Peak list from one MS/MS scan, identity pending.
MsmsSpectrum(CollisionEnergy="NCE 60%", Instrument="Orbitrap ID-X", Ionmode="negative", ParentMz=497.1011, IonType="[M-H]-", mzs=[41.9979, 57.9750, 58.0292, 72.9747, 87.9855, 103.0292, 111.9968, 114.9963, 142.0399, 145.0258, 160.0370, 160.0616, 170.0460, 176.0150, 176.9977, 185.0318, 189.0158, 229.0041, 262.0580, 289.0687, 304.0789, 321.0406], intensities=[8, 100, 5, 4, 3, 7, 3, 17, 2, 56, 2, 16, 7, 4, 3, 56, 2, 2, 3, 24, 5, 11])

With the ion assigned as [M-H]-, the free molecule has mass 497.1011 + 1.0073 = 498.1084.
Taking C23H17F3N6O2S from the 260 candidates at 5 ppm (-0.4 ppm error, RDBE 17).
Proposed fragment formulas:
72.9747 C2HOS-, loss of C21H15F3N6O
58.0292 C2H4NO-, loss of C21H12F3N5OS
41.9979 CNO-, loss of C22H16F3N5OS; cyanate
Conclusion: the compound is O=C(CSc1nnc(-c2ccncc2)n1-c1cccc(C(F)(F)F)c1)NC(=O)Nc1ccccc1, formula C23H17F3N6O2S.
